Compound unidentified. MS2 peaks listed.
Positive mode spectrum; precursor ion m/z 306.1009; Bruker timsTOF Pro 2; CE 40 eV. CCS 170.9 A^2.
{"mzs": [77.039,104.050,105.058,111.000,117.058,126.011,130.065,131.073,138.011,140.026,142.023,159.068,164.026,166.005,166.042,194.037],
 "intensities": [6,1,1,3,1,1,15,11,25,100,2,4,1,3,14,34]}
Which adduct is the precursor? [M+H]+. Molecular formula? C15H16ClN3O2. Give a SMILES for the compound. C1C(c2nc(C(C)C)no2)CC(=O)N1c1ccccc1Cl. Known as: 1-(2-chlorophenyl)-4-[3-(propan-2-yl)-1,2,4-oxadiazol-5-yl]pyrrolidin-2-one.
